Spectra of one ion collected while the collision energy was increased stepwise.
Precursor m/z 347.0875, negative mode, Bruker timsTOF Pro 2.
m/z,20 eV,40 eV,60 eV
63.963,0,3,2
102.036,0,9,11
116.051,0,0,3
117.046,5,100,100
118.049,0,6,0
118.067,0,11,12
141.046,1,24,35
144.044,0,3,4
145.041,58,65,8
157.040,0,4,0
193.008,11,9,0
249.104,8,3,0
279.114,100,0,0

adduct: [M-H]-
fragments: 193.008 C8H5N2O2S-, 118.067 C8H8N-
formula: C17H17FN2O3S
name: 1-(5-cyano-2-fluorophenyl)-N-[(2R)-1-hydroxy-3-phenylpropan-2-yl]methanesulfonamide
smiles: N#Cc1ccc(F)c(CS(=O)(=O)NC(CO)Cc2ccccc2)c1
